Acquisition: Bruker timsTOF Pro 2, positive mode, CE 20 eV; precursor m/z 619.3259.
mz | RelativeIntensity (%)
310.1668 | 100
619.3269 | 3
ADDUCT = [2M+H]+
FORMULA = C17H19N5O
PRECURSOR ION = C34H39N10O2+
FRAGMENTS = 310.1668 C17H20N5O+
